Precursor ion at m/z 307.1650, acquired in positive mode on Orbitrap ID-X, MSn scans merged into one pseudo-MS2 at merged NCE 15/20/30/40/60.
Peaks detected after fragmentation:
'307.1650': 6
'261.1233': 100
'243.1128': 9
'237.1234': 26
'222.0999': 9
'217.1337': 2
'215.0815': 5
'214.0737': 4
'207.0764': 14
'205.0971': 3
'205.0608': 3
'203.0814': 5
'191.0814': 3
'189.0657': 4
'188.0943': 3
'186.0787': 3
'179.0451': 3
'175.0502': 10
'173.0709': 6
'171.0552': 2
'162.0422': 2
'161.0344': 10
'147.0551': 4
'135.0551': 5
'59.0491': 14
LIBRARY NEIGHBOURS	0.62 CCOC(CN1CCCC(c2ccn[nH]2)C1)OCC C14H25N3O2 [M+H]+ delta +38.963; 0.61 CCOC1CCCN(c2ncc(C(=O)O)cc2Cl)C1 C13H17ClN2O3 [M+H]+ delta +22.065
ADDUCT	[M+H]+
FORMULA	C16H22N2O4
FRAGMENTS	261.1233 C14H17N2O3+; 237.1234 C12H17N2O3+; 207.0764 C10H11N2O3+; 175.0502 C9H7N2O2+; 59.0491 C3H7O+
SMILES	CCOC(=O)Nc1ccc2c(c1)N(CC)C(=O)C(C)(C)CO2
